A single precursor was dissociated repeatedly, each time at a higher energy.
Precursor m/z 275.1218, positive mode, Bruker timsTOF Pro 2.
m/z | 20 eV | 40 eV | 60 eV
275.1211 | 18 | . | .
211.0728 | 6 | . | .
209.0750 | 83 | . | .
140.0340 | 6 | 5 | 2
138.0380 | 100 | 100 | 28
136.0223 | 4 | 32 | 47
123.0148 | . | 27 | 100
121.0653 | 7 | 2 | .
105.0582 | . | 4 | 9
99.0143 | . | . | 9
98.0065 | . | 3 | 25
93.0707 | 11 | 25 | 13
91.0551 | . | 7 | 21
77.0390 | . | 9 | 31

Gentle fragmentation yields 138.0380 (C7H8NS+) as the main ion, while stronger fragmentation makes 123.0148 (C6H5NS+) the main ion.
- Which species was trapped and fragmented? [M+H]+
- MS2 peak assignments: 209.0750 C10H13N2OS+, 138.0380 C7H8NS+, 136.0223 C7H6NS+, 123.0148 C6H5NS+, 98.0065 C4H4NS+, 93.0707 C7H9+, 91.0551 C7H7+, 77.0390 C6H5+
- What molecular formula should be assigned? C15H18N2OS
- Give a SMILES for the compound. O=C(NC(c1nccs1)C1CC1)C1CC2C=CC1C2
